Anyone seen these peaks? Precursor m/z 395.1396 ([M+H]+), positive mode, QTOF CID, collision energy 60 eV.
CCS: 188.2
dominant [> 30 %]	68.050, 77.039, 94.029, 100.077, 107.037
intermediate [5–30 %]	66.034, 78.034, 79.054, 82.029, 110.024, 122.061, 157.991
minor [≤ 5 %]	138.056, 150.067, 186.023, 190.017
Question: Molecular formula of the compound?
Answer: C17H22N4O5S
Question: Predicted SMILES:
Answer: CCOc1ccc(S(=O)(=O)N2CC(OC)CC2c2nc(C3CC3)no2)cn1
Question: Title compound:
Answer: 5-{[(2R,4S)-2-(3-cyclopropyl-1,2,4-oxadiazol-5-yl)-4-methoxypyrrolidin-1-yl]sulfonyl}-2-ethoxypyridine
